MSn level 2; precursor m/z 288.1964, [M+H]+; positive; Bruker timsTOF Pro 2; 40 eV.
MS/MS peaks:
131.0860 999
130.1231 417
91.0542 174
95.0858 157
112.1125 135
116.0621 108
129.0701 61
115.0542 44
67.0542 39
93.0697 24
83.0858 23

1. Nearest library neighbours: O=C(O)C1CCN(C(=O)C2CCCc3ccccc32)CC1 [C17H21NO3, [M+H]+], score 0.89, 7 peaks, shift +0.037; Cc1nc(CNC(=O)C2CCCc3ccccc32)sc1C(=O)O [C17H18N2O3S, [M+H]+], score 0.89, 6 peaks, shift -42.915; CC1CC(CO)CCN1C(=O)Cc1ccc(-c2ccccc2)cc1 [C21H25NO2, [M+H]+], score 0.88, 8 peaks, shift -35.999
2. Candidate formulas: C11H25N7S (-0.3 ppm), C18H25NO2 (+2.1 ppm), C13H26ClN5 (+5.0 ppm), C11H22FN7O (+7.4 ppm), C15H29NO2S (-9.7 ppm); 8 CHNOPSFCl formulas within 10 ppm
3. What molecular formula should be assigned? C18H25NO2
4. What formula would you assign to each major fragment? 131.0860 C10H11+; 130.1231 C7H16NO+; 91.0542 C7H7+
5. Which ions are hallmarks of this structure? 91.0542 = benzyl/tropylium
6. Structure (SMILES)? CC1CC(CO)CCN1C(=O)Cc1cccc(C2CC2)c1
